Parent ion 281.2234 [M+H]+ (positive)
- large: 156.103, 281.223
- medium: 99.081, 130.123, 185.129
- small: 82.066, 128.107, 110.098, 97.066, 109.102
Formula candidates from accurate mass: C13H29FN2O3 (-0.3 ppm), C16H28N2O2 (+3.7 ppm), C11H29ClN6 (+6.8 ppm), C9H25FN8O (+9.2 ppm); 6 CHNOPSFCl formulas within 10 ppm. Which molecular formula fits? C16H28N2O2. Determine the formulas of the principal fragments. 156.103 C8H14NO2+; 130.123 C7H16NO+; 99.081 C6H11O+. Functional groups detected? urea. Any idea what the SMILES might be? CN(CC1CCOCC1)C(=O)NCC(C1CC1)C1CC1. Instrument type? Bruker timsTOF Pro 2. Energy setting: 20 eV. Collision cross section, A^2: 249.6.
